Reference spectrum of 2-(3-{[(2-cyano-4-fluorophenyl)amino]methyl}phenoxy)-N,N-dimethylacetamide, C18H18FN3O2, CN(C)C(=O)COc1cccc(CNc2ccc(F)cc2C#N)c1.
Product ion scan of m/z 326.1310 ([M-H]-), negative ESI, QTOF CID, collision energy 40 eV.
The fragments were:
strong (>30%): 92.026 120.026 135.036 239.062
medium (5-30%): 92.030 213.068
Ion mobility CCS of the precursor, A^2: 177.2
